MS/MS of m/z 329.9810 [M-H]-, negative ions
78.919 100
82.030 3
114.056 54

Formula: C12H14BrNO3S
Smiles: O=C(O)C1CCN(C(=O)CCc2cc(Br)cs2)C1
Name: 1-[3-(4-bromothiophen-2-yl)propanoyl]pyrrolidine-3-carboxylic acid
Instrument: Bruker timsTOF Pro 2
Collision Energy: 40 eV
Ccs: 172.9
